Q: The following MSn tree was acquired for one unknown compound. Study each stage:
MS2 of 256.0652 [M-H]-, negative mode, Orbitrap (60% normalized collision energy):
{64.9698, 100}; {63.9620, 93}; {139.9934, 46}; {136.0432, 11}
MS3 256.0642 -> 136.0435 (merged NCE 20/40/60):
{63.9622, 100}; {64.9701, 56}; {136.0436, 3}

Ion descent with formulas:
C11H14NO4S- -(C7H4O2)-> C4H10NO2S-
Formula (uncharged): C11H15NO4S. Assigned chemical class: Benzenoids > Benzene and substituted derivatives > Benzenesulfonamides. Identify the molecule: Etebenecid. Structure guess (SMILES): CCN(CC)S(=O)(=O)c1ccc(C(=O)O)cc1.
